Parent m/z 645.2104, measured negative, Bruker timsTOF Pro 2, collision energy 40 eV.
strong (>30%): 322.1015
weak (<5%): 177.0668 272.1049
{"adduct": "[2M-H]-", "neutral_mass": "323.1081", "formula": "C15H15F2N3O3", "name": "5-(difluoromethoxy)-N-[(3,5-dimethyl-4-oxo-1,4-dihydropyridin-2-yl)methyl]pyridine-2-carboxamide", "smiles": "Cc1c[nH]c(CNC(=O)c2ccc(OC(F)F)cn2)c(C)c1=O"}
